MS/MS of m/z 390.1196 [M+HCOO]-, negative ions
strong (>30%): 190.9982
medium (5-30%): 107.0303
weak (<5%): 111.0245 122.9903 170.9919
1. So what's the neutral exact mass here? 345.1210
2. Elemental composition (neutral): C16H21F2NO3S
3. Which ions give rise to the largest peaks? 190.9982 C7H5F2O2S-; 170.9919 C7H4FO2S-
4. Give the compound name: N-cyclooctyl-2,6-difluoro-3-methanesulfonylbenzamide
5. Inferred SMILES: CS(=O)(=O)c1ccc(F)c(C(=O)NC2CCCCCCC2)c1F
6. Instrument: Bruker timsTOF Pro 2
7. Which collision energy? 40 eV
8. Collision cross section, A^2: 186.5
